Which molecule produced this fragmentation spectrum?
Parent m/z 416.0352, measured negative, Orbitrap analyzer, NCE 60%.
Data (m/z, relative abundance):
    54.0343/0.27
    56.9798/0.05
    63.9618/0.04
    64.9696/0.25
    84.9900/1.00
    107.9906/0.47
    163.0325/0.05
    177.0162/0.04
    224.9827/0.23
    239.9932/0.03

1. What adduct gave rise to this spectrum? [M-H]-
2. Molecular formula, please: C16H14F3N3O3S2
3. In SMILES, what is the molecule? Cn1nc(-c2cccs2)cc1CNS(=O)(=O)c1ccc(OC(F)(F)F)cc1
